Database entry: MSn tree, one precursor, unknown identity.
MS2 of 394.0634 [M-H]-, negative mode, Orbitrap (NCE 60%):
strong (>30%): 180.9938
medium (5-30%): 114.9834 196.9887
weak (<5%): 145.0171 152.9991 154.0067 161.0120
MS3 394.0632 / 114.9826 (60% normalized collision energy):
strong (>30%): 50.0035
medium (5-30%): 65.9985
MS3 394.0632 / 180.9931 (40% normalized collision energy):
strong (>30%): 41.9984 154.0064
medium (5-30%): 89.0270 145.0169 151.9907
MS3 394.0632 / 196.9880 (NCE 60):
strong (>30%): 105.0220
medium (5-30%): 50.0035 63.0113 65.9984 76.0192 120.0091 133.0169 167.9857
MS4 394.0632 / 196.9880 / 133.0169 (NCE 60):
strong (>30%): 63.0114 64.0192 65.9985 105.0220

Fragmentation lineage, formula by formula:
C17H17ClN3O4S-, minus C9H13N2O2S gives C8H4ClNO2-
What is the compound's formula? C17H18ClN3O4S. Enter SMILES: CC(C)N(Cc1ccccn1)S(=O)(=O)c1cc2c(cc1Cl)NC(=O)CO2.
